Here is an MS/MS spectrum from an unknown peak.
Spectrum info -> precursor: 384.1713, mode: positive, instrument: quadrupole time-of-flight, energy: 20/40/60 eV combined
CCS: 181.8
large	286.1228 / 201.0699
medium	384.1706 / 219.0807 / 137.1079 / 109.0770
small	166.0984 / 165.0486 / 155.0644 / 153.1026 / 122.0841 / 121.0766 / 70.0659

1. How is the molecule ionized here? [M+H]+
2. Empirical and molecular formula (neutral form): C16H25N5O4S
3. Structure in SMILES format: CCc1noc(C2CC(O)CN2S(=O)(=O)c2c(CC)nn(C)c2CC)n1
